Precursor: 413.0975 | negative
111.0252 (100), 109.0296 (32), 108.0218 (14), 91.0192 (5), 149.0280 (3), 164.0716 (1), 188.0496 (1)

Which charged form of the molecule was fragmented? [M-H]-
Formulas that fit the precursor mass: C21H19FN2O4S (-0.4 ppm), C16H22F3O7P (-1.8 ppm), C26H16F2O3 (-4.8 ppm); 239 CHNOPSFCl formulas within 10 ppm
Identify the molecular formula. C21H19FN2O4S
Formula, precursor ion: C21H18FN2O4S-
Top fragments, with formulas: 111.0252 C6H4FO-; 109.0296 C6H5O2-; 108.0218 C6H4O2-; 91.0192 C6H3O-
Best-matching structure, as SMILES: c1(F)ccc(OCc2nc(CC(=O)NCC3COc4ccccc4O3)cs2)cc1
MS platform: Bruker timsTOF Pro 2
CE: 60 eV
CCS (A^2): 206.6
